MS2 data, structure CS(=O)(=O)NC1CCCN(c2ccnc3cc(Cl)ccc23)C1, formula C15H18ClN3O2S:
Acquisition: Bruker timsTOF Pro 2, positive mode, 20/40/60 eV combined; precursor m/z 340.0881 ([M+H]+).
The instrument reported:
156.068; 7 = C10H8N2+ | 163.019; 8 | 177.034; 12 | 190.038; 7 |
191.037; 28 = C10H8ClN2+ | 203.038; 14 = C11H8ClN2+ | 204.045; 10 | 205.049; 22 |
207.051; 6 | 217.052; 6 = C12H10ClN2+ | 232.070; 4 | 245.082; 5 = C14H14ClN2+ |
260.095; 5 = C14H15ClN3+ | 340.088; 100 = C15H19ClN3O2S+
CCS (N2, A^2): 172.4
